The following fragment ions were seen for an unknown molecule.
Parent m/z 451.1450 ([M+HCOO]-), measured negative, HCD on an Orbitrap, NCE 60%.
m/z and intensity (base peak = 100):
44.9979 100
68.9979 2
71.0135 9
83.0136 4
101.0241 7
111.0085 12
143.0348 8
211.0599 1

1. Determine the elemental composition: C17H26O11
2. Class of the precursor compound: Lipids and lipid-like molecules > Prenol lipids > Terpene glycosides
3. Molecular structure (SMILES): COC(=O)C1=COC(OC2OC(CO)C(O)C(O)C2O)C2C(C)C(O)C(O)C12
4. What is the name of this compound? 6beta-hydroxyloganin
